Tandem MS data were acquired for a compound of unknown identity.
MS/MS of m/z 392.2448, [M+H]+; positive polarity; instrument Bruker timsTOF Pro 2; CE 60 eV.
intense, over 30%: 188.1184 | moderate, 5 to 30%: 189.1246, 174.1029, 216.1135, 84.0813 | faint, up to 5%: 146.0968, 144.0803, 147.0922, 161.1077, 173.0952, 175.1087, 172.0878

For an [M+H]+ ion, the uncharged species has mass 392.2448 - 1.0073 = 391.2375 Da.
Formula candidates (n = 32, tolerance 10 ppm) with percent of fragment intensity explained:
C23H29N5O +0.8 ppm, 86%
C20H30FN5O2 -2.1 ppm, 86%
C21H34N3O2P -3.4 ppm, 86%
C22H34ClN3O -3.9 ppm, 86%
C20H33N5OS -7.8 ppm, 86%
Result: C23H29N5O (+0.8 ppm, RDBE 12). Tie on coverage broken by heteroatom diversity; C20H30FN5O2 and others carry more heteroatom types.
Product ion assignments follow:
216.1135 C12H14N3O+, loss of C11H16N2
188.1184 C11H14N3+, loss of C12H16N2O
174.1029 C10H12N3+, loss of C13H18N2O
161.1077 C10H13N2+, loss of C13H17N3O
147.0922 C9H11N2+, loss of C14H19N3O
146.0968 C10H12N+, loss of C13H18N4O
144.0803 C10H10N+, loss of C13H20N4O
84.0813 C5H10N+, loss of C18H20N4O; tetrahydropyridinium (piperidine type)
Fragment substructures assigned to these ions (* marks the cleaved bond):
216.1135 *C(=O)Cc1c(C)nc2c(c(C)nn2C)c1C
188.1184 *Cc1c(C)nc2c(c(C)nn2C)c1C
174.1029 *c1c(C)nc2c(c(C)nn2C)c1C
84.0813 *C1CCCN(*)C1
Correct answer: Cc1nc2c(c(C)nn2C)c(C)c1CC(=O)N1CCCC(Nc2ccccc2)C1 with formula C23H29N5O
No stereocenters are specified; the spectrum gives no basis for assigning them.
